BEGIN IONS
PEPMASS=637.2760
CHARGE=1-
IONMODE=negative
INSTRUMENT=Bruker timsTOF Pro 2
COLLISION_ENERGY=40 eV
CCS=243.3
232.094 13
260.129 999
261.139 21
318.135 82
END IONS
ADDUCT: [2M-H]-
FORMULA: C17H21NO5
SMILES: CCOc1cc(C(=O)NC2CC=CCC2)ccc1OCC(=O)O
